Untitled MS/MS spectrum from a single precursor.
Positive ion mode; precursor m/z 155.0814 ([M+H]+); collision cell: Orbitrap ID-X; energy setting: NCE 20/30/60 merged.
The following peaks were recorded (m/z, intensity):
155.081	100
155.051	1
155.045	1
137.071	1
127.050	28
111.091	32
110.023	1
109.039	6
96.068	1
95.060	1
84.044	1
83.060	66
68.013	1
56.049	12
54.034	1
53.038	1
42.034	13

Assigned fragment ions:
127.050 C5H7N2O2+, 111.091 C6H11N2+, 109.039 C5H5N2O+, 83.060 C4H7N2+
Molecular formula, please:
C7H10N2O2
Compute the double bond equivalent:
4
Substructure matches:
carboxylic acid, pyrazole
Q: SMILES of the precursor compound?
CCn1cc(C(=O)O)c(C)n1
